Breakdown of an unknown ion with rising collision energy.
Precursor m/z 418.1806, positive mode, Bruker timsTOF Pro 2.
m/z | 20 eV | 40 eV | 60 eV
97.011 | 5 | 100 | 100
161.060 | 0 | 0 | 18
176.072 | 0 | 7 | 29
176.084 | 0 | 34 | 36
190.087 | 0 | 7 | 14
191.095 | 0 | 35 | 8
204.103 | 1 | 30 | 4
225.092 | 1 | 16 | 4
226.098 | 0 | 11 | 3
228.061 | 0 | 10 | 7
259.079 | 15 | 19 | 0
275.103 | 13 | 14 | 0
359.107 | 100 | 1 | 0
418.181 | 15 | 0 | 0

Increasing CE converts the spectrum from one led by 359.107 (C18H19N2O4S+) to one led by 97.011 (C5H5S+).
Q: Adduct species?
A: [M+H]+
Q: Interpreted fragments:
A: 359.107 C18H19N2O4S+, 275.103 C14H15N2O4+, 259.079 C15H15O2S+, 204.103 C12H14NO2+, 191.095 C11H13NO2+, 190.087 C11H12NO2+, 176.072 C10H10NO2+, 161.060 C10H9O2+
Q: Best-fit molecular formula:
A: C21H27N3O4S
Q: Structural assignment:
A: CCCNC(=O)NC(=O)CN1CCc2cc(OC)c(OC)cc2C1c1cccs1
Q: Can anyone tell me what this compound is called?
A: 1-{2-[6,7-dimethoxy-1-(thiophen-2-yl)-1,2,3,4-tetrahydroisoquinolin-2-yl]acetyl}-3-propylurea
